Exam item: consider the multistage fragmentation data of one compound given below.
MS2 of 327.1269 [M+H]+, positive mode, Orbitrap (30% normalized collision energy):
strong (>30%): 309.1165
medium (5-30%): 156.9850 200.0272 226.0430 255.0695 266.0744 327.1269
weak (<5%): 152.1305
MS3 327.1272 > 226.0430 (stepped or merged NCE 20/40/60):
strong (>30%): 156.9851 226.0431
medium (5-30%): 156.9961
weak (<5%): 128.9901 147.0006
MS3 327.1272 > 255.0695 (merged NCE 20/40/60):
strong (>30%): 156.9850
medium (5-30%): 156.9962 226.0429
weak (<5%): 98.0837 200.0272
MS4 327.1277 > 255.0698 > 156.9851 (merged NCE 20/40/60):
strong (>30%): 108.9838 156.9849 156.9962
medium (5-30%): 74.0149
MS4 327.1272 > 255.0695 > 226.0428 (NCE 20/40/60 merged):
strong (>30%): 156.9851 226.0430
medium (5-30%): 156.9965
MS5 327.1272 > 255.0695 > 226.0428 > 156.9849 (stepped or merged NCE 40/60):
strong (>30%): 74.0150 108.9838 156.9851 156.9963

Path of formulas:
C16H21ClFN2O2+ -(C5H11NO)-> C11H10ClFNO+
C16H21ClFN2O2+ -(C4H8O)-> C12H13ClFN2O+ -(C5H10N2)-> C7H3ClFO+
C16H21ClFN2O2+ -(C4H8O)-> C12H13ClFN2O+ -(CH3N)-> C11H10ClFNO+ -(C4H7N)-> C7H3ClFO+
Molecular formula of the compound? C16H20ClFN2O2. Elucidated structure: O=C(c1c(F)cccc1Cl)N1CCN(CC(O)C2CC2)CC1.
